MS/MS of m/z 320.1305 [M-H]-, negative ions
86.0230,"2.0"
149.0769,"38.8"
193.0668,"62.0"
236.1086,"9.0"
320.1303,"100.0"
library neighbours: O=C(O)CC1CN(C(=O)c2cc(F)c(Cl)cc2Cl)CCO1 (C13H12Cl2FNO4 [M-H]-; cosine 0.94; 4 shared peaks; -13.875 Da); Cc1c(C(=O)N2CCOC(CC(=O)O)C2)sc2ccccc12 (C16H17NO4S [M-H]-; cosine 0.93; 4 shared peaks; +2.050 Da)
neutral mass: 321.1376
candidate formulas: C17H20FNO4 (+0.4 ppm), C13H25ClN3O2P (+1.5 ppm), C7H22Cl2FN9 (+5.8 ppm), C8H19F4N7S (+5.9 ppm), C14H20N5O2P (+7.2 ppm); 36 CHNOPSFCl formulas within 10 ppm
formula: C17H20FNO4
fragments: 236.1086 C16H14NO-, 193.0668 C11H10FO2-, 149.0769 C10H10F-
smiles: c1(F)ccc(C2(C(=O)N3CCOC(CC(=O)O)C3)CCC2)cc1
instrument: Bruker timsTOF Pro 2
collision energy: 20/40/60 eV combined
ccs: 182.8
